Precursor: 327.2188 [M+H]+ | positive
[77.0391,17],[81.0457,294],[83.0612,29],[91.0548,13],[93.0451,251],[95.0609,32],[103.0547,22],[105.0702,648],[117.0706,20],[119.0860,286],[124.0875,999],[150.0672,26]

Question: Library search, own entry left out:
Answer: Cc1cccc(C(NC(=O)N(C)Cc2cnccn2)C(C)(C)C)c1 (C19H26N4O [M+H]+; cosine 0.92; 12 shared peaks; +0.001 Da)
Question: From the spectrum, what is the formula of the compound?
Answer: C19H26N4O
Question: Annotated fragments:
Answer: 124.0875 C6H10N3+, 105.0702 C8H9+, 95.0609 C5H7N2+, 93.0451 C5H5N2+, 81.0457 C4H5N2+
Question: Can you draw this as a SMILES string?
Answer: Cc1ccccc1C(NC(=O)N(C)Cc1cnccn1)C(C)(C)C
Question: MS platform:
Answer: Bruker timsTOF Pro 2
Question: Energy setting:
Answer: 40 eV
Question: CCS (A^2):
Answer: 180.2
